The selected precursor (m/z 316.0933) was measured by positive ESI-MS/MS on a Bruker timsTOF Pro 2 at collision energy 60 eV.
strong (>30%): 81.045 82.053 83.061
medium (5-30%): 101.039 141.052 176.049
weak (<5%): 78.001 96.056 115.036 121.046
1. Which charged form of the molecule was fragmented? [M+H]+
2. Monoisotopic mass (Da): 315.0853
3. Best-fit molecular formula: C13H15F2N3O2S
4. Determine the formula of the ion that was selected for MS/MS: C13H16F2N3O2S+
5. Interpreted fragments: 176.049 C5H10N3O2S+; 141.052 C8H7F2+; 101.039 C8H5+; 83.061 C4H7N2+; 82.053 C4H6N2+; 78.001 CH4NOS+
6. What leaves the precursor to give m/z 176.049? C8H6F2
7. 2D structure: CC(c1ccc(F)c(F)c1)N(C)S(=O)(=O)c1cn(C)cn1
